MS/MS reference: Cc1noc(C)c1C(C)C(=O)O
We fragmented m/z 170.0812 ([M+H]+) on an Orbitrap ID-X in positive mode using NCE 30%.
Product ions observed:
42.0336 9, 43.0176 93 C2H3O+, 55.0539 6, 58.0648 14, 67.0539 6, 69.0331 5, 82.0648 23 C5H8N+, 83.0487 10, 100.0753 57, 110.0598 15 C6H8NO+
111.0438 11, 124.0754 25 C7H10NO+, 170.0811 100 C8H12NO3+
